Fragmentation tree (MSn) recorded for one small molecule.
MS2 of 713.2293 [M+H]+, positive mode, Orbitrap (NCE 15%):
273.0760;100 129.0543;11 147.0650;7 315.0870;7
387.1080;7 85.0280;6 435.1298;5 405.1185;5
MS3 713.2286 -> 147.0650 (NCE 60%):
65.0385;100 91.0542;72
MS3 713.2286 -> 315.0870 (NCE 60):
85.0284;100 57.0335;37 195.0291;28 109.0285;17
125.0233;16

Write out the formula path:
C32H41O18+ -(C26H30O14)-> C6H11O4+
C32H41O18+ -(C15H26O12)-> C17H15O6+
Which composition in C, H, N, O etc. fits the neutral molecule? C32H40O18. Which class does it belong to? Flavonoids / Flavonoid glycosides. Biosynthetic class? Shikimates and Phenylpropanoids; Flavonoids; Flavanones. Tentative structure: CC1OC(OC2C(Oc3cc(O)c4c(c3)OC(c3ccc(O)cc3)CC4=O)OC(COC3OCC(O)C(O)C3O)C(O)C2O)C(O)C(O)C1O. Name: Theaflavanoside II.
